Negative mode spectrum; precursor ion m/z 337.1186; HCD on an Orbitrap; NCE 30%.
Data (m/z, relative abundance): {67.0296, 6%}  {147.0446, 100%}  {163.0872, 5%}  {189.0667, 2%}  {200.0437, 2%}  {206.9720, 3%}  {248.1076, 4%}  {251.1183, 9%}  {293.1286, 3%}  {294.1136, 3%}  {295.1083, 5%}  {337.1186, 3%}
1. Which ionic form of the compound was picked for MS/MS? [M-H]-
2. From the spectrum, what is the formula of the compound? C19H18N2O4
3. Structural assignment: CCC(=O)Nc1ccc(NC(=O)CC2OC(=O)c3ccccc32)cc1
